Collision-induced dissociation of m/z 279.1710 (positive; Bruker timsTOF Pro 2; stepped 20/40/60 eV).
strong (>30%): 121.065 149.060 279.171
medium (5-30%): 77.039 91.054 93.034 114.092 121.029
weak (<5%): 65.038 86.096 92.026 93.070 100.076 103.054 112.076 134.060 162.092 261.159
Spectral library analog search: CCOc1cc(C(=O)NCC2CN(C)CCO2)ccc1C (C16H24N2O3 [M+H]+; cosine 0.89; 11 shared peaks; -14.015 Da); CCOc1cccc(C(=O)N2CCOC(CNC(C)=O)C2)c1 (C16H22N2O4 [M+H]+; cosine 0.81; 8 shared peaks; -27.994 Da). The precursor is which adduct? [M+H]+. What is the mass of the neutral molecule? 278.1630. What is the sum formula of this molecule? C15H22N2O3. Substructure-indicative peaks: 100.076 = methylene-morpholinium, 77.039 = phenyl. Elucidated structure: CCOc1cccc(C(=O)NCC2CN(C)CCO2)c1. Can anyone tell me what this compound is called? 3-ethoxy-N-[(4-methylmorpholin-2-yl)methyl]benzamide.
